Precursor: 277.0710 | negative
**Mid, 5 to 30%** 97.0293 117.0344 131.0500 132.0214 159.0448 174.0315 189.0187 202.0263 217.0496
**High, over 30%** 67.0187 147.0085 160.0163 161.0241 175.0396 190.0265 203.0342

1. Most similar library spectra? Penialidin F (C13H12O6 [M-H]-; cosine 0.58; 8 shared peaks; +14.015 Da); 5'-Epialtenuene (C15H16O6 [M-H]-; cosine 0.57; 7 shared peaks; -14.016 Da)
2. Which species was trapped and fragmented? [M-H]-
3. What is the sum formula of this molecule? C14H14O6
4. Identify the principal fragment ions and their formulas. 203.0342 C11H7O4-, 190.0265 C10H6O4-, 175.0396 C10H7O3-
5. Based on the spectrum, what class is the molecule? Benzopyrans / 1-benzopyrans
6. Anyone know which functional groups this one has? carboxylic acid, methoxy, benzene ring
7. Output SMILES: COc1cc(OC)c2c(=O)cc(CCC(=O)O)oc2c1
8. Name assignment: 3-(5,7-dimethoxy-4-oxochromen-2-yl)propanoic acid
9. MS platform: Orbitrap ID-X
10. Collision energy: NCE 60%
